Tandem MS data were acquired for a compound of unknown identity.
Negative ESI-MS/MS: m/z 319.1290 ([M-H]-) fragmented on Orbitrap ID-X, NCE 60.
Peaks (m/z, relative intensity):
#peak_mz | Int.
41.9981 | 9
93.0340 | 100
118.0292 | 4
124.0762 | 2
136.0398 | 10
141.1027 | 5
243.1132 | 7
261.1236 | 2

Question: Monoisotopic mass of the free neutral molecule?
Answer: 320.1372
Question: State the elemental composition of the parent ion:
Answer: C16H19N2O5-
Question: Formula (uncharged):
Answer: C16H20N2O5
Question: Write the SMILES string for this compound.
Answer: NC(=O)C1CCCC(NC(=O)c2ccc(OCC(=O)O)cc2)C1
